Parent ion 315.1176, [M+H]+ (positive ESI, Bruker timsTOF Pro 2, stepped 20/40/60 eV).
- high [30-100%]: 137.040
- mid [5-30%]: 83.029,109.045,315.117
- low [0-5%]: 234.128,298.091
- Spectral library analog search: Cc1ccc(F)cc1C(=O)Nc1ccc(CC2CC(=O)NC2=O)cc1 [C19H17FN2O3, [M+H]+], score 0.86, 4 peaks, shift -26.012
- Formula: C14H19FN2O3S
- Can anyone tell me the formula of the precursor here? C14H20FN2O3S+
- Label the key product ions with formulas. 137.040 C8H6FO+, 109.045 C7H6F+
- Inferred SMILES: Cc1ccc(F)c(C(=O)N2CCCC(CS(N)(=O)=O)C2)c1
